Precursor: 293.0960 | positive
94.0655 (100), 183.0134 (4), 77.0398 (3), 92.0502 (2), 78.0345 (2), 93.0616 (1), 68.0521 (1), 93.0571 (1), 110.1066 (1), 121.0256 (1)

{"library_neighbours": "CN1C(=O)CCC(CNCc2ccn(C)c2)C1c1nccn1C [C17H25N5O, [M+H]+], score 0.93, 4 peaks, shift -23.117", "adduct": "[M+H]+", "formula": "C14H16N2O3S", "smiles": "Cn1cccc1CNC(=O)c1ccc(S(C)(=O)=O)cc1", "instrument": "Bruker timsTOF Pro 2", "collision_energy": "20/40/60 eV combined", "ccs": "229.8"}
